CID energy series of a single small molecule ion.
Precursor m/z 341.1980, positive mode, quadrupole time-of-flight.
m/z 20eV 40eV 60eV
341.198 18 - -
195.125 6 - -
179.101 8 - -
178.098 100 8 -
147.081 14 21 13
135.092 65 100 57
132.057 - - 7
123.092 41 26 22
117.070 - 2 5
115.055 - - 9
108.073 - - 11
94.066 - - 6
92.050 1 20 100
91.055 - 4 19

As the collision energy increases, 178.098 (C9H12N3O+) gives way to 92.050 (C6H6N+) as the dominant ion.
1. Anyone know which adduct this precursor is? [M+H]+
2. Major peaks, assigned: 178.098 C9H12N3O+; 147.081 C10H11O+; 135.092 C8H11N2+; 123.092 C7H11N2+; 92.050 C6H6N+; 91.055 C7H7+
3. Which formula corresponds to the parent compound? C19H24N4O2
4. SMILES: COc1cccc2c1CCC2NC(=O)NCc1cccnc1N(C)C
5. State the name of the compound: 1-{[2-(dimethylamino)pyridin-3-yl]methyl}-3-(4-methoxy-2,3-dihydro-1H-inden-1-yl)urea
